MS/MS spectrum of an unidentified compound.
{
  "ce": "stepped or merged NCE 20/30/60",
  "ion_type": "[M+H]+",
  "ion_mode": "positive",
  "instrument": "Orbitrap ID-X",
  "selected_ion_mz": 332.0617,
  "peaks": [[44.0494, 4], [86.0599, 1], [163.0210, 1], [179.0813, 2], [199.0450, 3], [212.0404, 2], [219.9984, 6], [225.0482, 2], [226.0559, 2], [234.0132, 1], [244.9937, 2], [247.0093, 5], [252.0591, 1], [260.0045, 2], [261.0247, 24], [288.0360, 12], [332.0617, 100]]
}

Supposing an [M+H]+ ion, M works out to 332.0617 - 1.0073 = 331.0544 Da.
My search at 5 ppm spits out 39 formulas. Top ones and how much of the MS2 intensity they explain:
C15H14N3O2PS 0.0 ppm, 100%
C9H13F3N3O5P -0.2 ppm, 100%
C16H14ClN3OS -0.6 ppm, 100%
C8H18ClN5O3S2 +1.4 ppm, 100%
Both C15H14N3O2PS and C16H14ClN3OS rationalize the MS/MS pattern to the same extent, and the correct formula is C16H14ClN3OS (-0.6 ppm, RDBE 11).
Key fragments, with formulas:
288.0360 C14H11ClN3S+, loss of C2H4O
247.0093 C12H8ClN2S+, loss of C4H7NO
44.0494 C2H6N+, loss of C14H9ClN2OS
Assign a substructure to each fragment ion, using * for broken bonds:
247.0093 *c1ncnc2scc(-c3ccc(Cl)cc3)c12
It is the C16H14ClN3OS compound drawn as Clc1ccc(-c2csc3ncnc(N4CCOCC4)c23)cc1.
